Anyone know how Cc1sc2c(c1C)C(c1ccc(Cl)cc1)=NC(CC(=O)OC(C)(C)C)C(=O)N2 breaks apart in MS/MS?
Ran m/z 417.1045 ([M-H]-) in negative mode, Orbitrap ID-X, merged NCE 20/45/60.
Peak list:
'41.9980','7' [CNO-]  '65.9978','4' [C3NO-]  '68.0136','63' [C3H2NO-]  '70.0292','5' [C3H4NO-]  '125.0297','5' [C6H7NS-]  '140.0712','3' [C7H10NO2-]  '142.0865','35' [C7H12NO2-]  '178.0322','4' [C9H8NOS-]  '180.0476','5' [C9H10NOS-]  '205.0430','6'  '241.0288','8'  '242.0370','12'  '274.0089','18' [C14H9ClNOS-]  '275.0166','24'  '283.0633','9'  '317.0512','8' [C16H14ClN2OS-]  '343.0299','6' [C17H12ClN2O2S-]  '361.0404','3' [C17H14ClN2O3S-]  '417.1044','100' [C21H22ClN2O3S-]
